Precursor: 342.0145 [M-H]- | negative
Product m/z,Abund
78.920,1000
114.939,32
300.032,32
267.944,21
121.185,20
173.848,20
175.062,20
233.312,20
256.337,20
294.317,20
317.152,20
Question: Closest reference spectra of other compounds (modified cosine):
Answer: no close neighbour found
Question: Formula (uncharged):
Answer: C14H15BrFNO3
Question: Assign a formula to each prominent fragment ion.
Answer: 78.920 Br-
Question: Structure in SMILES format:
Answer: O=C(NC1CCC(C(=O)O)CC1)c1cc(F)ccc1Br
Question: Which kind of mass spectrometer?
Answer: Bruker timsTOF Pro 2
Question: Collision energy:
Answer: 40 eV
Question: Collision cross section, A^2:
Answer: 174.2
